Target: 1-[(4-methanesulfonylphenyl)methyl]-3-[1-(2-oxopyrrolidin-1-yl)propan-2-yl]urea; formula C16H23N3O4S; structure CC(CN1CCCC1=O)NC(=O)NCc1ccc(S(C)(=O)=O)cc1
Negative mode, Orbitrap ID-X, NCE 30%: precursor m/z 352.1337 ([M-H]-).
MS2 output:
above 30% of base peak: 210.0225 [C9H8NO3S-], 184.0430 [C8H10NO2S-], 155.0165 [C7H7O2S-], 108.0120, 84.0449 [C4H6NO-], 41.9981 [CNO-]
5-30%: 312.0827
